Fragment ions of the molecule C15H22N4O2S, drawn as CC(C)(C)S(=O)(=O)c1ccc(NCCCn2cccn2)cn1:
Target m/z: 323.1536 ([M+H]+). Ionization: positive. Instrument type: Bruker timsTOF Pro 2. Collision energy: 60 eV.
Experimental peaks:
M/Z,height,Ion
81.045,58,C4H5N2+
105.045,11,C6H5N2+
109.076,100,C6H9N2+
131.061,32,C8H7N2+
136.022,8,C7H6NS+
153.012,7,C6H5N2OS+
162.025,9,
163.032,8,C8H7N2S+
